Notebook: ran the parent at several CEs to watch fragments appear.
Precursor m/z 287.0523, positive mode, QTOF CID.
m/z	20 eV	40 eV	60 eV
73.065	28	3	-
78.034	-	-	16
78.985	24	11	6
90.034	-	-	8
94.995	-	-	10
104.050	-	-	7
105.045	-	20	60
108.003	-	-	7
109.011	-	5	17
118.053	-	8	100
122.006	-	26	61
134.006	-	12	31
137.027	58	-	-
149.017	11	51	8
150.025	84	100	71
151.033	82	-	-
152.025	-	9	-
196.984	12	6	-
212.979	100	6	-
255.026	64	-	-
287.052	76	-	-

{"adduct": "[M+H]+", "fragments": "255.026 C10H11N2O2S2+, 212.979 C7H5N2O2S2+, 196.984 C7H5N2OS2+, 151.033 C7H7N2S+, 150.025 C7H6N2S+, 149.017 C7H5N2S+, 137.027 C4H9O3S+, 134.006 C7H4NS+", "formula": "C11H14N2O3S2", "smiles": "COC(C)CS(=O)(=O)Nc1nsc2ccccc12"}
